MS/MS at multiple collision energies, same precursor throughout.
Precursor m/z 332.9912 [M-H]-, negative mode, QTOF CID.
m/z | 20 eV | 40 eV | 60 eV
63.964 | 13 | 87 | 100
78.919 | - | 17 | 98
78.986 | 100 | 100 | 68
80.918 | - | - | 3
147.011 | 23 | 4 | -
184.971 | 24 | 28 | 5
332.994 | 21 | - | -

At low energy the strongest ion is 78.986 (CH3O2S-), but at high energy 63.964 (O2S-) outgrows it.
{"fragments": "184.971 C6H6BrN2-, 147.011 C5H7O3S-, 78.986 CH3O2S-, 78.919 Br-, 63.964 O2S-", "formula": "C11H15BrN2O3S", "smiles": "Cc1nc(NC(=O)CCCS(C)(=O)=O)ccc1Br"}
